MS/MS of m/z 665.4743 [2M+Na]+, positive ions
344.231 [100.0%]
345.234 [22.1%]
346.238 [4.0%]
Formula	C18H31N3O2
Precursor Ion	C36H62N6NaO4+
Fragments	344.231 C18H31N3NaO2+
Instrument	Bruker timsTOF Pro 2
Collision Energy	40 eV
Ccs	274.9
